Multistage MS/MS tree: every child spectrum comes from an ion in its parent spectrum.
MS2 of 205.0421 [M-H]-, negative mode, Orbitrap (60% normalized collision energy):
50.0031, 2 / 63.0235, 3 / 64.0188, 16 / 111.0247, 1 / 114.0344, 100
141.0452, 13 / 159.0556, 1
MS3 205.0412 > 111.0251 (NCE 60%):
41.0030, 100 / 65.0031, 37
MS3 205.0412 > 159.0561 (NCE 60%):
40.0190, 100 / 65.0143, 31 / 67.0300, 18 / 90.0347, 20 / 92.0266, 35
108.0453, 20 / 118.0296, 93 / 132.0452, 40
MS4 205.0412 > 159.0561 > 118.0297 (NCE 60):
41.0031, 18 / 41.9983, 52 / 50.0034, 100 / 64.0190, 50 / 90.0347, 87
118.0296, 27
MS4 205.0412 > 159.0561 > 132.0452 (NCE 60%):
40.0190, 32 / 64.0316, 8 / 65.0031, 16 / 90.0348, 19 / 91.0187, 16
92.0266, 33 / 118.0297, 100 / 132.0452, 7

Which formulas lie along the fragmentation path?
C10H6FN2O2- -(C4H2N2O)-> C6H4FO-
Which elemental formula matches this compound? C10H7FN2O2. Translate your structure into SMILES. c1c(C(=O)O)ccc(-n2cccn2)c1F.
